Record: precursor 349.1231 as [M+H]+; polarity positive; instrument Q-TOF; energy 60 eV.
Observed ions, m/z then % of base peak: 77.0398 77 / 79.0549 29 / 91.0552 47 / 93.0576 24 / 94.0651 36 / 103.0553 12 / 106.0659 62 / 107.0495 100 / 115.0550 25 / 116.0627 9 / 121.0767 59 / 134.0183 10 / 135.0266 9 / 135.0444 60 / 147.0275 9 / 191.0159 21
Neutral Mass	348.1144
Precursor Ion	C17H21N2O4S+
Fragments	121.0767 C7H9N2+, 106.0659 C7H8N+, 94.0651 C6H8N+, 91.0552 C7H7+, 77.0398 C6H5+
Diagnostic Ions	91.0552 = benzyl/tropylium; 77.0398 = phenyl
Formula	C17H20N2O4S
Rdbe	9
Groups	carboxylic acid, sulfonamide, benzene ring, pyridine
Smiles	Cc1ccnc(CNS(=O)(=O)c2cc(C(=O)O)ccc2C(C)C)c1
